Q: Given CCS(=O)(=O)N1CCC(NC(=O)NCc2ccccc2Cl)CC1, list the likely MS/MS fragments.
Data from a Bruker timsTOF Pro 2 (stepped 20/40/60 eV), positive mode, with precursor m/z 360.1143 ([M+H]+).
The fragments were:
ProductMz | 193.1012 | 176.0745 | 125.0156 | 84.0810 | 122.0274 | 142.0423 | 360.1155 | 112.1121
Int. | 999 | 810 | 661 | 629 | 379 | 323 | 64 | 54
CCS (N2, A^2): 176.5
